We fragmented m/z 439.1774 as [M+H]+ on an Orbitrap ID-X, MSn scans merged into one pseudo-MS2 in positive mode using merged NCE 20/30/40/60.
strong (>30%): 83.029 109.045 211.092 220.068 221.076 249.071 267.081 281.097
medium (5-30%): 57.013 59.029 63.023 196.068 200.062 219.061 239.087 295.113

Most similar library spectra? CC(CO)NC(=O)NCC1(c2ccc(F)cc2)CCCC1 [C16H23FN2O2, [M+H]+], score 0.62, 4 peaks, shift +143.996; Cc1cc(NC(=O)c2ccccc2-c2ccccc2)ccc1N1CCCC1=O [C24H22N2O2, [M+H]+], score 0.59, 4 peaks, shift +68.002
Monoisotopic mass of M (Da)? 438.1703
Possible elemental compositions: C15H33ClF2N4O2S2 (-0.1 ppm), C23H23FN4O4 (-0.5 ppm), C11H26F3N8O5P (-3.3 ppm), C22H26F3N2O2P (+3.9 ppm); 99 CHNOPSFCl formulas within 5 ppm
Proposed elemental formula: C23H23FN4O4
Which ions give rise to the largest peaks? 281.097 C18H14FO2+; 211.092 C15H12F+; 109.045 C7H6F+
The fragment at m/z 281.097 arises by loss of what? C5H10N4O2
Substructure-indicative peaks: 109.045 = fluorobenzyl
Annotated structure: CCOc1cc(C2C(C(=O)OC)=C(C)Nc3ncnn32)ccc1OCc1ccccc1F
